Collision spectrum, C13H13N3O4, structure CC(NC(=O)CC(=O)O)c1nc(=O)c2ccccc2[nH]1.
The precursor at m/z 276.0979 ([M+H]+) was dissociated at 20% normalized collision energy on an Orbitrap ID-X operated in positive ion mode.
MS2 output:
m/z                relative abundance
-------------------------------------
276.0982           0.334
258.0875           0.771
232.1084           0.286
216.0771           0.180
214.0979           0.175
190.0976           1.000
173.0712           0.168
147.0554           0.044
